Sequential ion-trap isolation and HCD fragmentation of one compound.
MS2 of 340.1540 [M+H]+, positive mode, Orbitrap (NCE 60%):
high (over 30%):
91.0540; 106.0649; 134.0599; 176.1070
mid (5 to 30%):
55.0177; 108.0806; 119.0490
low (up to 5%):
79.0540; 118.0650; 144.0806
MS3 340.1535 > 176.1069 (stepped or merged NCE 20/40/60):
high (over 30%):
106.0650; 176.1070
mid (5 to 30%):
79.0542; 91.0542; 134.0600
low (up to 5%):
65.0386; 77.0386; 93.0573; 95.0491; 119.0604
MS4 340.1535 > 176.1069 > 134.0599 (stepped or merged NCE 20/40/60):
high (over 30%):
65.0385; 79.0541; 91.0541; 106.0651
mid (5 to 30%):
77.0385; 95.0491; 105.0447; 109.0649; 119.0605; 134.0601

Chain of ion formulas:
C20H22NO4+ -(C9H8O3)-> C11H14NO+ -(C3H6)-> C8H8NO+
- Which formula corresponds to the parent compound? C20H21NO4
- Structure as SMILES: Cc1ccc(NC(=O)CCCC(=O)OCC(=O)c2ccccc2)cc1
- Name: 2-Oxo-2-phenylethyl 5-oxo-5-(4-toluidino)pentanoate
